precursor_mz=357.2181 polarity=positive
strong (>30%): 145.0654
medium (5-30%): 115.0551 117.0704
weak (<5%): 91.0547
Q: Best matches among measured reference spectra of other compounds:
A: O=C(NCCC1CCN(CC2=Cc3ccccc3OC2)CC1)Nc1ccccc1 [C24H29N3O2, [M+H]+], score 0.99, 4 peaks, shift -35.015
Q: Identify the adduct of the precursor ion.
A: [M+H]+
Q: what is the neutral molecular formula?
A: C21H28N2O3
Q: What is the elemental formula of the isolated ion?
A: C21H29N2O3+
Q: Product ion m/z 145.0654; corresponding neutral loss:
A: C11H20N2O2
Q: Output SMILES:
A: NC(=O)C1CCOC1CC1CCN(C(=O)c2cccc3c2CCC3)CC1
Q: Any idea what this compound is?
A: (2R,3R)-2-{[1-(2,3-dihydro-1H-indene-4-carbonyl)piperidin-4-yl]methyl}oxolane-3-carboxamide
Q: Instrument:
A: Bruker timsTOF Pro 2
Q: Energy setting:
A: 40 eV
Q: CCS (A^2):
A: 189.9
